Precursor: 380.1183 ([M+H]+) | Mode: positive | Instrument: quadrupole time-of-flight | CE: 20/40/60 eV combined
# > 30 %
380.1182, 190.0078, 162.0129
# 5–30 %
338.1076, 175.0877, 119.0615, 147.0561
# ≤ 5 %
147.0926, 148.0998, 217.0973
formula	C19H17N5O2S
smiles	CC(=O)N1CCCN(C(=O)c2cnc(-c3ncccn3)s2)c2ccccc21
